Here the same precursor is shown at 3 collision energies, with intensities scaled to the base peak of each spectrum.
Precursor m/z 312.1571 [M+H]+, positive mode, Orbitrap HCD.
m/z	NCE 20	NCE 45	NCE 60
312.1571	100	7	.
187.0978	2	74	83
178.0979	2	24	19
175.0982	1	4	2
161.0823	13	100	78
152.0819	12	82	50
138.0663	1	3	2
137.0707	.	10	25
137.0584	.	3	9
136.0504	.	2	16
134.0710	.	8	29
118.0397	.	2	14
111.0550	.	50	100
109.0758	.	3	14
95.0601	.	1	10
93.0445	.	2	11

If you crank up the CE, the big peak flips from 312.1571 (C15H18N7O+) to 111.0550 (C5H7N2O+).
FORMULA	C15H17N7O
SMILES	COc1cc(N2CCN(c3ccn4nccc4n3)CC2)ncn1
